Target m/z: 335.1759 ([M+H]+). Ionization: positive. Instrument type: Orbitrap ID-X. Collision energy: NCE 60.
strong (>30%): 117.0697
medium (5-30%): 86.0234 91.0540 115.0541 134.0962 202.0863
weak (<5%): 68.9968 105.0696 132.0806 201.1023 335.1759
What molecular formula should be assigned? C21H22N2O2
Can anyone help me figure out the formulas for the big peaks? 202.0863 C12H12NO2+; 117.0697 C9H9+; 91.0540 C7H7+
Hallmark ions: 91.0540 = benzyl/tropylium
Substructures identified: benzene ring
Structural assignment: c1ccc(CC2COC(CC3=NC(Cc4ccccc4)CO3)=N2)cc1
